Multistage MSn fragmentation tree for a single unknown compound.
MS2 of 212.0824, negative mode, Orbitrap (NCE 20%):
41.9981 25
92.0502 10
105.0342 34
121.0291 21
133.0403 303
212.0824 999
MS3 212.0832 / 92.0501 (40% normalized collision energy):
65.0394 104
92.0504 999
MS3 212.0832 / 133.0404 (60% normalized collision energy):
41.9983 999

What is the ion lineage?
C12H10N3O-, minus C6H4N2O gives C6H6N-
C12H10N3O-, minus C5H5N gives C7H5N2O-
1. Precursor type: [M-H]-
2. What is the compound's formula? C12H11N3O
3. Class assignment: Pyridines and derivatives / Pyridinecarboxylic acids and derivatives
4. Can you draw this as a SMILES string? O=C(NNc1ccccc1)c1ccncc1
